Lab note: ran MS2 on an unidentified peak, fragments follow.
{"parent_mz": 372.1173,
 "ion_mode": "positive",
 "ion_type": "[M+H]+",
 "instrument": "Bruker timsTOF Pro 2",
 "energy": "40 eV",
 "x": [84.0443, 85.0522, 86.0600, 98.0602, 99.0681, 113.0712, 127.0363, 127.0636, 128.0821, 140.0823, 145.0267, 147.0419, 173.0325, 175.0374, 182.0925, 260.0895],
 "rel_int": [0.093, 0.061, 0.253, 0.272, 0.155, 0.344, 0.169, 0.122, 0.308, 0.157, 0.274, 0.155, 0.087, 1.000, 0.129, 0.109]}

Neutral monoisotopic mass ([M+H]+): 372.1173 - 1.0073 = 371.1100 Da
Formula: C16H16F3N3O4, +2.0 ppm, RDBE 9 (one of 112 candidates at 10 ppm).
Reading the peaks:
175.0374 C8H6F3O+, loss of C8H11N3O3
145.0267 C7H4F3+, loss of C9H13N3O4
140.0823 C6H10N3O+, loss of C10H7F3O3
128.0821 C5H10N3O+, loss of C11H7F3O3
113.0712 C5H9N2O+, loss of C11H8F3NO3
98.0602 C5H8NO+, loss of C11H9F3N2O3
86.0600 C4H8NO+, loss of C12H9F3N2O3
Q: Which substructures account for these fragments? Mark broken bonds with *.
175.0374 *COc1cccc(C(F)(F)F)c1
145.0267 *c1cccc(C(F)(F)F)c1
113.0712 *CC(*)c1noc(C)n1
86.0600 *C1CN(*)CCO1
Answer: C16H16F3N3O4, Cc1nc(C2CN(C(=O)COc3cccc(C(F)(F)F)c3)CCO2)no1
The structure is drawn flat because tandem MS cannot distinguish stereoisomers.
